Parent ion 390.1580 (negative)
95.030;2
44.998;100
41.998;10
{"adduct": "[M+HCOO]-", "candidate_formulas": "C17H20FN5O2 (-0.9 ppm), C19H24ClN3O (-2.9 ppm), C14H21F2N5O3 (-4.2 ppm), C12H23N7O3S (+4.3 ppm); 25 CHNOPSFCl formulas within 5 ppm", "formula": "C17H20FN5O2", "precursor_ion": "C18H21FN5O4-", "fragments": "41.998 CNO-", "instrument": "Orbitrap ID-X", "collision_energy": "60% (normalized)"}
